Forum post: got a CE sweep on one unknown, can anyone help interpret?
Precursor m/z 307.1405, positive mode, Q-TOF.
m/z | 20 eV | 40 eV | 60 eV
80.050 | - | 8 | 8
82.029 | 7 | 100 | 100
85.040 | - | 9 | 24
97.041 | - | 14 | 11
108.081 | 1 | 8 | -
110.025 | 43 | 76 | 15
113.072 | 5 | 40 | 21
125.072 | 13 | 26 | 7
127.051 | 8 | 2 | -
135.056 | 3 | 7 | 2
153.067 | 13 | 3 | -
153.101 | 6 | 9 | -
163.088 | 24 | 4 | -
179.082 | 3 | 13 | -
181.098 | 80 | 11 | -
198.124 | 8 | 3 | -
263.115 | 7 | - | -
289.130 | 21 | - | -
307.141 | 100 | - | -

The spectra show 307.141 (C14H19N4O4+) as the strongest signal at low energy, with 82.029 (C4H4NO+) taking its place at high energy.
1. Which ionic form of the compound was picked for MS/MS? [M+H]+
2. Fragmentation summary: 289.130 C14H17N4O3+; 181.098 C9H13N2O2+; 179.082 C9H11N2O2+; 163.088 C9H11N2O+; 153.067 C7H9N2O2+; 125.072 C6H9N2O+; 113.072 C5H9N2O+; 110.025 C5H4NO2+
3. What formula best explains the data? C14H18N4O4
4. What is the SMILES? CCn1cc(OC2COCC2NC(=O)c2conc2C)cn1
